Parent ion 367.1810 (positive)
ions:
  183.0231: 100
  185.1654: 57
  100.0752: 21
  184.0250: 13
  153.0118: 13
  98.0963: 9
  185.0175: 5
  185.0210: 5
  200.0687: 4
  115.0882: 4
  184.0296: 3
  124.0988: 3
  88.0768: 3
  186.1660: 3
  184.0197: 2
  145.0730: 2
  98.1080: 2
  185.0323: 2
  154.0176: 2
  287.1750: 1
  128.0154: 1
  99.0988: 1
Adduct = [M+H]+
Formula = C17H26N4O3S
Fragments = 185.1654 C10H21N2O+; 153.0118 C6H5N2OS+; 100.0752 C5H10NO+
Diagnostic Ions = 100.0752 = methylene-morpholinium
Groups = tertiary amine; urea; piperidine; morpholine; thiazole
Smiles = O=C(Nc1nc2c(s1)COCC2)N1CCCC(CN2CCOCC2)C1
Instrument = Bruker timsTOF Pro 2
Collision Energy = 40 eV
Ccs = 186.4
